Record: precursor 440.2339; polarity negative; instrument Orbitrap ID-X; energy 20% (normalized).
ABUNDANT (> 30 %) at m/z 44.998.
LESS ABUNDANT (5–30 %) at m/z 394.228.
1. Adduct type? [M+HCOO]-
2. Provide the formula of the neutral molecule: C19H33N5O2S
3. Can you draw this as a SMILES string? CC(C)(C)c1nnc(CNC(=O)NCC2(N3CCOCC3)CCCCC2)s1
